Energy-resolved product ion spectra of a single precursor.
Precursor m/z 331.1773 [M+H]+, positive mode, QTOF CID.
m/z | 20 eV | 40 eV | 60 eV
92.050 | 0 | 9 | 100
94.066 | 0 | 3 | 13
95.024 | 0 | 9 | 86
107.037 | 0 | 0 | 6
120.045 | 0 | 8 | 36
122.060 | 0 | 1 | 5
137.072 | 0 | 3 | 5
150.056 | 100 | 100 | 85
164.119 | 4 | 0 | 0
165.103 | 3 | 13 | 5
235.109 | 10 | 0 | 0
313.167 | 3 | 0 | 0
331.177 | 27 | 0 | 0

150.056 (C8H8NO2+) rules the low-energy spectrum, and 92.050 (C6H6N+) rules the high-energy one.
Q: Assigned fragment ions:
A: 165.103 C9H13N2O+, 150.056 C8H8NO2+, 120.045 C7H6NO+, 95.024 C4H3N2O+, 94.066 C6H8N+, 92.050 C6H6N+
Q: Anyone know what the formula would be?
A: C17H22N4O3
Q: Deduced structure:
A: CCn1nccc1C1OCCC1NC(=O)c1ccc(C)nc1OC
